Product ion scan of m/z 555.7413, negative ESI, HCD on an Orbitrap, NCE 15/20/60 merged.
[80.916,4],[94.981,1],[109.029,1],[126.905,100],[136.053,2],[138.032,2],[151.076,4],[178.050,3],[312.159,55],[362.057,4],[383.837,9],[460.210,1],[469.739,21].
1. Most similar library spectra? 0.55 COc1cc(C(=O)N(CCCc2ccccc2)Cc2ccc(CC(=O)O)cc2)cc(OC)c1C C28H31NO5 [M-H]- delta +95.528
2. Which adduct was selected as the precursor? [M-H]-
3. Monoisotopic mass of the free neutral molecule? 556.7482
4. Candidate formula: C9H6I3NO3
5. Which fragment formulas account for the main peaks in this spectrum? 469.739 C6H3I3N-, 383.837 C8H4I2NO-, 126.905 I-
6. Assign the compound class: Benzoic acids and derivatives
7. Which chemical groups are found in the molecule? carboxylic acid; amide; benzene ring
8. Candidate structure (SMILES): CC(=O)Nc1c(I)cc(I)c(C(=O)O)c1I
9. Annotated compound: Acetrizoic acid
